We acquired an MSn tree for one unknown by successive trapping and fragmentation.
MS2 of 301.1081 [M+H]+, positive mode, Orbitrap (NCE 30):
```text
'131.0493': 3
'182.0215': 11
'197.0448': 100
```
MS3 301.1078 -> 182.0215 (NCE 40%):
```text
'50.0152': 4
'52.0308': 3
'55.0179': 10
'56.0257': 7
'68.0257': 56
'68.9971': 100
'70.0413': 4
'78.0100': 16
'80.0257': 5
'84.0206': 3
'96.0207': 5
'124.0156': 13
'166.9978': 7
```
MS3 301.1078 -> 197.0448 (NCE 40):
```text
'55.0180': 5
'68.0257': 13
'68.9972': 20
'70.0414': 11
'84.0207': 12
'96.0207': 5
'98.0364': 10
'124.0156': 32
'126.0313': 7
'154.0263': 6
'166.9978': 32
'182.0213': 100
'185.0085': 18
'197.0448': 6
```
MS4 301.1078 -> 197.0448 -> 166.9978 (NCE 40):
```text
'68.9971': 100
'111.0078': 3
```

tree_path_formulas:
C17H17O5+ -(C9H11)-> C8H6O5+
C17H17O5+ -(C8H8)-> C9H9O5+ -(C2H6)-> C7H3O5+
Give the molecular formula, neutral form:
C17H16O5
Which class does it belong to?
Phenylpropanoids and polyketides > Linear 1,3-diarylpropanoids > Cinnamylphenols
Write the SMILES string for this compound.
COc1cc(O)c(O)c(OC)c1C(=O)C=Cc1ccccc1
